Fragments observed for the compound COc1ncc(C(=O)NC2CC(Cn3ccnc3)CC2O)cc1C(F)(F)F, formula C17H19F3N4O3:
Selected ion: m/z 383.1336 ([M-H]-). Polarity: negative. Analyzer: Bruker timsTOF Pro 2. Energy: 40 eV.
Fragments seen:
Ion m/z;INTENSITY
67.031;22
126.016;3
138.055;4
144.006;8
161.009;26
176.033;100
204.079;5
206.093;5
219.039;11
231.039;4
245.017;4
293.073;4
313.080;4
365.124;8
381.118;9
383.133;13
